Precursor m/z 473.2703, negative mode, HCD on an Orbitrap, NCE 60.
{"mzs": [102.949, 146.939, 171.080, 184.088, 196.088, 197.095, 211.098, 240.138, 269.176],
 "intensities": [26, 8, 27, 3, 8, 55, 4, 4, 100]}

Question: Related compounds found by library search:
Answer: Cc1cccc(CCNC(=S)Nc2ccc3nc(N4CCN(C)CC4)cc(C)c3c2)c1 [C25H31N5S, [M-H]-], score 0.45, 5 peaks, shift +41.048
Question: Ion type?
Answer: [M+HCOO]-
Question: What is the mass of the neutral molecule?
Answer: 428.2722
Question: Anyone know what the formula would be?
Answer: C23H36N6S
Question: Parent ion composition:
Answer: C24H37N6O2S-
Question: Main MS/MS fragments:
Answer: 184.088 C11H10N3-; 171.080 C10H9N3-
Question: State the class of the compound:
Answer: Piperazines
Question: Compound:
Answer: D-I03
Question: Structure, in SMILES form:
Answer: CCN(CC)CCNC(=S)Nc1ccc2nc(N3CCN(CC)CC3)cc(C)c2c1
